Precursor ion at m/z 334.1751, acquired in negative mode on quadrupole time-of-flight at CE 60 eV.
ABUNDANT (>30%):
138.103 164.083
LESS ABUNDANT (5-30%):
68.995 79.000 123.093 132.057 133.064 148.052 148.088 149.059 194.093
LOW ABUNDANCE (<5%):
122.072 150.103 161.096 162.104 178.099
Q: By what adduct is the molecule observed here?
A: [M-H]-
Q: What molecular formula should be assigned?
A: C15H24F3N3O2
Q: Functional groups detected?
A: amide; pyrazole; trifluoromethyl
Q: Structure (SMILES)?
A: CC(C)(C)c1cc(NC(=O)COCC(F)(F)F)n(C(C)(C)C)n1
Q: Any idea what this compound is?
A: N-(1,3-di-tert-butyl-1H-pyrazol-5-yl)-2-(2,2,2-trifluoroethoxy)acetamide
